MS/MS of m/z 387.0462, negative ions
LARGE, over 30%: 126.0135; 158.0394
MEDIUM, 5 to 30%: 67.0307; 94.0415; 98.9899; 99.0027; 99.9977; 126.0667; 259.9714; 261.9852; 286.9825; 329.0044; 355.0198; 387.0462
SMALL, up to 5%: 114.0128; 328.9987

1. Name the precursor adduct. [M-H]-
2. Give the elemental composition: C15H18Cl2N4O2S
3. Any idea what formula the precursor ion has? C15H17Cl2N4O2S-
4. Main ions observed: 355.0198 C14H13Cl2N4OS-, 158.0394 C5H8N3OS-, 126.0135 C4H4N3S-, 99.9977 C2H2N3S-, 99.0027 C3H3N2S-
5. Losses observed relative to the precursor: CH4O (methanol) to 355.0198
6. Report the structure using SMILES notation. S(CC(=O)NC(C)c1ccc(Cl)cc1Cl)c1nncn1CCOC
7. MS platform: Bruker timsTOF Pro 2
8. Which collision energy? 20/40/60 eV combined
9. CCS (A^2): 183.6
